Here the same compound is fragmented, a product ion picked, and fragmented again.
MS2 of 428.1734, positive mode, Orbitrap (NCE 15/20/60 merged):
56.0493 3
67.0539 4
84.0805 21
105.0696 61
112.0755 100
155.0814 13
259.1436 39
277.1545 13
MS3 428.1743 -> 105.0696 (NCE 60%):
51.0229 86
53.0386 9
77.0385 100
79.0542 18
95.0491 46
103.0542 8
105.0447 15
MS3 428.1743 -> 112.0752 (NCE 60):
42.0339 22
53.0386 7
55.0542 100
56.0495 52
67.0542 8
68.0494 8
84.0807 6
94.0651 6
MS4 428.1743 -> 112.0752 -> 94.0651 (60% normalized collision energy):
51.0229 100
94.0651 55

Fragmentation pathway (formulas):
C23H27ClN3O3+ -(C15H18ClN3O3)-> C8H9+
C23H27ClN3O3+ -(C17H17ClN2O2)-> C6H10NO+ -(H2O)-> C6H8N+
Precursor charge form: [M+H]+
Anyone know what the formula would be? C23H26ClN3O3
What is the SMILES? C(=O)(NC(C)c1ccccc1)C1CCN(C(=O)N2CCOc3ccc(Cl)cc32)CC1
Proper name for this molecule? 1-(6-CHLORO-3,4-DIHYDRO-2H-1,4-BENZOXAZINE-4-CARBONYL)-N-(1-PHENYLETHYL)PIPERIDINE-4-CARBOXAMIDE
